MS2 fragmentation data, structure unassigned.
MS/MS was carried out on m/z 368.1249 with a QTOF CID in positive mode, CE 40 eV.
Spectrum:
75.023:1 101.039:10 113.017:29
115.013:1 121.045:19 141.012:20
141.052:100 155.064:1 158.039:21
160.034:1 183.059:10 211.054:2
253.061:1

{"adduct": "[M+H]+", "formula": "C17H19F2N3O2S", "smiles": "c1sc(NC(=O)C(C)C)nc1CC(=O)NC(C)c1ccc(F)cc1F"}
